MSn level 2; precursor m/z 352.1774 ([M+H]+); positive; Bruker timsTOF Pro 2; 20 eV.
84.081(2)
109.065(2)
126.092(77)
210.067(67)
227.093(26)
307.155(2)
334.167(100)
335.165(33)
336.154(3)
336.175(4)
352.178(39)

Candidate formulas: C12H26F4N3O2P (+0.7 ppm), C19H21N5O2 (+1.7 ppm), C11H22F5N5O2 (+2.2 ppm), C11H25N7O4S (+3.6 ppm), C13H25F4NO5 (+9.2 ppm); 41 CHNOPSFCl formulas within 10 ppm
State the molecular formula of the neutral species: C19H21N5O2
Give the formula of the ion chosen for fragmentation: C19H22N5O2+
Can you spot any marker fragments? 84.081 = tetrahydropyridinium (piperidine type)
SMILES: Cc1cc(C(=O)NC2CCC(=O)NC2(C)C)nn1-c1cccc(C#N)c1
